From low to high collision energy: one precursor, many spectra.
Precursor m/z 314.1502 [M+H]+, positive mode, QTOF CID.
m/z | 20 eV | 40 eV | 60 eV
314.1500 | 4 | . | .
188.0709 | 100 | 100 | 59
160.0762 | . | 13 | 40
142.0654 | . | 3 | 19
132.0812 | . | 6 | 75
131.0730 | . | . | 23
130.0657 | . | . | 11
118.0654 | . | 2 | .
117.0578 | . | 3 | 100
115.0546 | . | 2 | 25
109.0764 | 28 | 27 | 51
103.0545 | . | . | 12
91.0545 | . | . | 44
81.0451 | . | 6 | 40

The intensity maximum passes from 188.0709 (C11H10NO2+) at low energy to 117.0578 (C8H7N+) at high energy.
1. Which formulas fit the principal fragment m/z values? 188.0709 C11H10NO2+, 160.0762 C10H10NO+, 142.0654 C10H8N+, 132.0812 C9H10N+, 131.0730 C9H9N+, 130.0657 C9H8N+, 117.0578 C8H7N+, 115.0546 C9H7+
2. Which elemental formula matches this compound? C17H19N3O3
3. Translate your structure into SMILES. CN1C(=O)CCc2cc(C(=O)OCCCn3cccn3)ccc21
